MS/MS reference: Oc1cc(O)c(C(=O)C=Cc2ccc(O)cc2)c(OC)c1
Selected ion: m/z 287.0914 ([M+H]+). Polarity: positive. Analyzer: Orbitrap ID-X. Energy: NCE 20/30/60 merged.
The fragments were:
287.092:43
170.021:10
167.034:100
152.010:6
147.044:11
124.015:8
119.049:7
111.044:2
91.054:5
68.997:5
55.018:2
